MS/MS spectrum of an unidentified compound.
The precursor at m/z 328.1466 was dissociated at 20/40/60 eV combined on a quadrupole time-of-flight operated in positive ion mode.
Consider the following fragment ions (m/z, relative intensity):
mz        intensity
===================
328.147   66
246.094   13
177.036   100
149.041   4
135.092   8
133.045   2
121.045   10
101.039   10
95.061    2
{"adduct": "[M+H]+", "neutral_mass": "327.1383", "precursor_ion": "C18H19FN3O2+", "fragments": "246.094 C14H13FNO2+, 177.036 C10H6FO2+, 121.045 C8H6F+", "formula": "C18H18FN3O2", "rdbe": "11", "groups": "amide; benzene ring; pyrrolidine; furan; pyrazole; aryl fluoride", "smiles": "c1(C)c(C(=O)N2CCCC2c2cnn(C)c2)oc2c(F)cccc12"}
